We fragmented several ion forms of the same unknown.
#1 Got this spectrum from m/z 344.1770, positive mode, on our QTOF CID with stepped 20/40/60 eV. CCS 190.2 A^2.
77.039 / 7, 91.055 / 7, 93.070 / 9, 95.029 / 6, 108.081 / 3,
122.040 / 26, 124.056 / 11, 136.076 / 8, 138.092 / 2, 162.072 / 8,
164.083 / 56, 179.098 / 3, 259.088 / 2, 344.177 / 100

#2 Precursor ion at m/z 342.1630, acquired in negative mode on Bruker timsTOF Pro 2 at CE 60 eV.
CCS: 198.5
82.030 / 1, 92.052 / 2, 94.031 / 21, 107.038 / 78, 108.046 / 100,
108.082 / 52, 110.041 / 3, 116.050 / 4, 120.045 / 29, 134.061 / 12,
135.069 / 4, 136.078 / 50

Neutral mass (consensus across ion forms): 343.1697 from 344.1770 as [M+H]+; 343.1703 from 342.1630 as [M-H]-
Elemental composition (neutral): C19H22FN3O2
Main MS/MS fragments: from the [M+H]+ precursor, 162.072 C10H9FN+; 136.076 C8H10NO+; 124.056 C7H7FN+; 122.040 C7H5FN+; 77.039 C6H5+
Tentative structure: c1ccc(N2CCC(NC(=O)c3cc(CCC)[nH]c(=O)c3)C2)c(F)c1
